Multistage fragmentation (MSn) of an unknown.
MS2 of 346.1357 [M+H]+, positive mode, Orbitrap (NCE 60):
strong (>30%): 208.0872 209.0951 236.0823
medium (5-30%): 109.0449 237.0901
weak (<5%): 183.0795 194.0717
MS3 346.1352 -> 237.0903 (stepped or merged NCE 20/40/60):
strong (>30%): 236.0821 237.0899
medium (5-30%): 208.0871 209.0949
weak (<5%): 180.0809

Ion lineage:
C21H17FN3O+ -(C7H6F)-> C14H11N3O+
What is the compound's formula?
C21H16FN3O
Any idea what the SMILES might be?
Fc1ccc(COc2cccc(-c3[nH]ncc3-c3ccncc3)c2)cc1
Library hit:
LolCDE-IN-1
